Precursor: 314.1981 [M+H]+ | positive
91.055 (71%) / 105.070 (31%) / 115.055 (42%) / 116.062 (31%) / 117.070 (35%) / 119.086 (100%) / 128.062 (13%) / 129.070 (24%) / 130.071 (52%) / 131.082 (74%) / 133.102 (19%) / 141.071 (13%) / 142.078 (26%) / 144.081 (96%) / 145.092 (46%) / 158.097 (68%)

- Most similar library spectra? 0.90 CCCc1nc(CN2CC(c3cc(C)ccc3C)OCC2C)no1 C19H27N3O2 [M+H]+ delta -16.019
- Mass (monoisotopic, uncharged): 313.1903
- Formula: C17H23N5O
- What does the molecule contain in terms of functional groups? tertiary amine; benzene ring; morpholine
- Structure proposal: n1nc(CN2CCOC(c3ccc(C)cc3C)C2)n(C2CC2)n1
- Can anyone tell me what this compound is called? 4-[(1-cyclopropyl-1H-1,2,3,4-tetrazol-5-yl)methyl]-2-(2,4-dimethylphenyl)morpholine
- MS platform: Bruker timsTOF Pro 2
- Which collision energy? 60 eV
- Collision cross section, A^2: 180.2
